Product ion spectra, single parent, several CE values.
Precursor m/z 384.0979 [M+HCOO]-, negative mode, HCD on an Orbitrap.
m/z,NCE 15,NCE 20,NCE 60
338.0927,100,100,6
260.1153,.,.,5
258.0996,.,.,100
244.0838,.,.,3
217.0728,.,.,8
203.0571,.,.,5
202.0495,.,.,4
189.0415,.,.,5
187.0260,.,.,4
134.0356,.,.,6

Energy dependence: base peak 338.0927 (C13H16N5O4S-) at low CE -> 258.0996 (C12H12N5O2-) at high CE.
{"formula": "C13H17N5O4S", "smiles": "CC1CN(C(=O)c2cnc3[nH]c(=O)[nH]c3c2)CCN1S(C)(=O)=O"}
